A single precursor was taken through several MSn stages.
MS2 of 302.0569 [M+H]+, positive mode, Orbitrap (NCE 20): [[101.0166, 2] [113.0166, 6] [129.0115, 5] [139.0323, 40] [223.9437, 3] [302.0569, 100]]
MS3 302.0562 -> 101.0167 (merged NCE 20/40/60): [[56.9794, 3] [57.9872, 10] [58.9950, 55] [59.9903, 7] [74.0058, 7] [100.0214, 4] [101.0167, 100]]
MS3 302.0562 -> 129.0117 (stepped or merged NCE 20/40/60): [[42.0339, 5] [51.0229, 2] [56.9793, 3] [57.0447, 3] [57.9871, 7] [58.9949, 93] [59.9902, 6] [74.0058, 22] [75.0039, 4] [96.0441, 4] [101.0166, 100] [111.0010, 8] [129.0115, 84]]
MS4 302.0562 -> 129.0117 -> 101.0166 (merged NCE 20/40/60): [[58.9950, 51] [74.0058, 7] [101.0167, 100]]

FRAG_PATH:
C12H11F3N3OS+ -(C9H6F3NO)-> C3H5N2S+
MolecularFormula: C12H10F3N3OS. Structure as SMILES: FC(F)(F)c1cc(OC2CN(c3nccs3)C2)ccn1.
